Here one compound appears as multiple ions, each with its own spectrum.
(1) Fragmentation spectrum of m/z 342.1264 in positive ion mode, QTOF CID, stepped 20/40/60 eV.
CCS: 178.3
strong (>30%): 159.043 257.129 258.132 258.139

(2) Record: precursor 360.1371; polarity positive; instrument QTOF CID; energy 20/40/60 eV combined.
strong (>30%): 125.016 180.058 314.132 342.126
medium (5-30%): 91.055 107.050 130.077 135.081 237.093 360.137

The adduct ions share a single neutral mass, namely 359.1297 from 342.1264 as [M+H-H2O]+, 359.1298 from 360.1371 as [M+H]+.
Which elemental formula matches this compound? C20H22ClNO3. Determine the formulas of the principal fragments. from the [M+H-H2O]+ precursor, 159.043 C10H7O2+. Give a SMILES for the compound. CC(Oc1cccc(CO)c1)C(=O)N1CC(Cc2ccccc2Cl)C1.
